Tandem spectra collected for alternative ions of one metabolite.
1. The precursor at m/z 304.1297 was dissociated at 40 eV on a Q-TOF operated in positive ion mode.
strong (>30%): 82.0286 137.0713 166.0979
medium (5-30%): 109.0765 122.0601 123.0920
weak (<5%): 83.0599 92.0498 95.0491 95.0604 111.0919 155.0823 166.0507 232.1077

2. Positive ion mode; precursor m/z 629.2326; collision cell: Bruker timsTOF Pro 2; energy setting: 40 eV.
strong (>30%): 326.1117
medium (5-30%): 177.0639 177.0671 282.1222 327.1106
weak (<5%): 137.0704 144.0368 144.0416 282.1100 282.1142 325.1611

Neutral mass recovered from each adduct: 303.1224 from 304.1297 as [M+H]+; 303.1217 from 629.2326 as [2M+Na]+.
Neutral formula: C15H17N3O4. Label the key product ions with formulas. from the [M+H]+ precursor, 166.0979 C8H12N3O+; 137.0713 C7H9N2O+; 122.0601 C7H8NO+; 109.0765 C6H9N2+; 82.0286 C4H4NO+. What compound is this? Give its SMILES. c12occc1C(C(=O)O)N(C(=O)c1cn(C)nc1CC)CC2.
